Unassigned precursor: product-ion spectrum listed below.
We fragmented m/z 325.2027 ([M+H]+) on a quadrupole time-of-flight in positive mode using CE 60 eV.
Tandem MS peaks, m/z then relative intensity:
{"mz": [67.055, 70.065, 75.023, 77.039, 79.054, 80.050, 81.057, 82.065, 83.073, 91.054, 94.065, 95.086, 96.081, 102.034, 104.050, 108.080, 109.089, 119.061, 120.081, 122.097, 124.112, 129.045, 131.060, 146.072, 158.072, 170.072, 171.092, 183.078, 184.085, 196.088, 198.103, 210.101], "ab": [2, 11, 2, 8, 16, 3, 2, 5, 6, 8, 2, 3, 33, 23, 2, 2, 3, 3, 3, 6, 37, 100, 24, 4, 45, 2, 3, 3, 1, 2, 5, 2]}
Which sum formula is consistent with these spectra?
C19H24N4O
Can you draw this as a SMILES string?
CCC(=O)N1CCCC1C1CCCN1c1cnc2ccccc2n1
